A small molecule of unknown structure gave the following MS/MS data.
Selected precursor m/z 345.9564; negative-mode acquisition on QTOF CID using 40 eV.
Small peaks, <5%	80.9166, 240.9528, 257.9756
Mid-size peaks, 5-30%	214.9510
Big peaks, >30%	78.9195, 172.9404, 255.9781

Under [M-H]-, neutral M equals 345.9564 + 1.0073 = 346.9637 Da.
Elemental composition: C12H11BrFNO3S, +2.8 ppm, RDBE 7.
Diagnostic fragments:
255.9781 C10H8BrFNO-, loss of C2H2O2S
172.9404 C6H3BrF-, loss of C6H7NO3S
78.9195 Br-, loss of C12H10FNO3S; bromide
Structural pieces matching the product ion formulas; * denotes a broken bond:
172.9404 *c1cc(F)cc(Br)c1
Compound: O=C(NC1(C(=O)O)CCSC1)c1cc(F)cc(Br)c1; Formula: C12H11BrFNO3S
